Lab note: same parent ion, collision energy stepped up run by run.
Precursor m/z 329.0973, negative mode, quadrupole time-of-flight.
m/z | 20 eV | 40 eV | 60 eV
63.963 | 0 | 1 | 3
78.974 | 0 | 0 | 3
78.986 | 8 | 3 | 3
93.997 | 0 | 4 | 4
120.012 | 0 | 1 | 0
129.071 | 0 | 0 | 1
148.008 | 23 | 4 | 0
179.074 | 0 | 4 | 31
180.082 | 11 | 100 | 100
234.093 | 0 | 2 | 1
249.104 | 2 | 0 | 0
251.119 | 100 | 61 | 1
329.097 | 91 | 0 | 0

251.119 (C16H15N2O-) is most intense at low collision energy but is overtaken by 180.082 (C13H10N-) at high collision energy.
adduct: [M-H]-
formula: C17H18N2O3S
smiles: CC(NS(C)(=O)=O)C(=O)Nc1ccc2c(c1)Cc1ccccc1-2
